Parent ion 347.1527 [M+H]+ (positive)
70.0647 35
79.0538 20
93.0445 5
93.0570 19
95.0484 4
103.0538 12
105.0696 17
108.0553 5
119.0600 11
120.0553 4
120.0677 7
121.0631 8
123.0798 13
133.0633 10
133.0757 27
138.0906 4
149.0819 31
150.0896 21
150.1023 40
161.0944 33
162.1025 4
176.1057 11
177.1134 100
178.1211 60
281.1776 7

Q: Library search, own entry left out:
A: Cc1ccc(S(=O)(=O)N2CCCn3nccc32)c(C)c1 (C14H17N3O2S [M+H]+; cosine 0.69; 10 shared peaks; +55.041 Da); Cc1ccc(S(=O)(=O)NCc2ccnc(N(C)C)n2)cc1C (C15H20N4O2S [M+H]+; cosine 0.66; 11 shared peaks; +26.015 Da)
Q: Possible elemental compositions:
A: C12H22F4N4OS (+1.1 ppm), C14H28F2O3S2 (+1.8 ppm), C17H22N4O2S (-2.7 ppm), C9H21ClF2N8O2 (+2.9 ppm), C15H21F3N4S (+4.4 ppm); 34 CHNOPSFCl formulas within 5 ppm
Q: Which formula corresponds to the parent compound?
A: C17H22N4O2S
Q: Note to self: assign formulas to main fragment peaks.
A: 178.1211 C9H14N4+; 177.1134 C9H13N4+; 150.1023 C8H12N3+
Q: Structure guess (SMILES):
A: CCc1ccc(S(=O)(=O)NCc2nccc(N3CCCC3)n2)cc1
Q: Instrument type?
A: Orbitrap ID-X
Q: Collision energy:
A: NCE 60
